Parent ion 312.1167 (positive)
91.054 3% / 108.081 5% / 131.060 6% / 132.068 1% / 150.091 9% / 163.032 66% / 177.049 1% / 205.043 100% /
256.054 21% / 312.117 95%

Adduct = [M+H]+
Formula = C17H17N3OS
Fragments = 205.043 C10H9N2OS+, 163.032 C8H7N2S+, 150.091 C9H12NO+, 131.060 C8H7N2+, 108.081 C7H10N+
Smiles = O=C(CSCc1nc2ccccc2[nH]1)NCc1ccccc1
Instrument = Orbitrap ID-X
Collision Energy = NCE 20%
